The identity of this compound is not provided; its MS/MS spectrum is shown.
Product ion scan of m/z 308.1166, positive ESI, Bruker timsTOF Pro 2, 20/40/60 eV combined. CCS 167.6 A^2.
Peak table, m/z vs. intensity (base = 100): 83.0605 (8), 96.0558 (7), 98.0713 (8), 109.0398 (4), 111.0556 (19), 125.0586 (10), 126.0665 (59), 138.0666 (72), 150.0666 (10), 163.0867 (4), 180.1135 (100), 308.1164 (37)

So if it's [M+H]+, the molecule itself is 308.1166 - 1.0073 = 307.1093 Da.
Note: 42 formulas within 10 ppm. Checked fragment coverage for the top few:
C10H15F2N5O4 +0.4 ppm, 100%
C15H18ClN3O2 +1.9 ppm, 100%
C11H11F2N9 -4.0 ppm, 100%
C10H19Cl2N7 +4.6 ppm, 100%
C16H13N5O2 +7.8 ppm, 100%
Same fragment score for C15H18ClN3O2 and C11H11F2N9; reported formula C15H18ClN3O2 (error +1.9 ppm, RDBE 8).
Diagnostic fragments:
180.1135 C9H14N3O+, loss of C6H5ClO
150.0666 C7H8N3O+, loss of C8H11ClO
138.0666 C6H8N3O+, loss of C9H11ClO
126.0665 C5H8N3O+, loss of C10H11ClO
111.0556 C5H7N2O+, loss of C10H12ClNO
109.0398 C5H5N2O+, loss of C10H14ClNO
98.0713 C4H8N3+, loss of C11H11ClO2
96.0558 C4H6N3+, loss of C11H13ClO2
83.0605 C4H7N2+, loss of C11H12ClNO2
Cleavage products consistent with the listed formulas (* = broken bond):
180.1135 *C(CC)CNc1nccn(C)c1=O
150.0666 *C(*)CNc1nccn(C)c1=O
138.0666 *CNc1nccn(C)c1=O
126.0665 *Nc1nccn(C)c1=O
The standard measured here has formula C15H18ClN3O2 and structure c1cnc(NCC(CC)Oc2ccccc2Cl)c(=O)n1C.
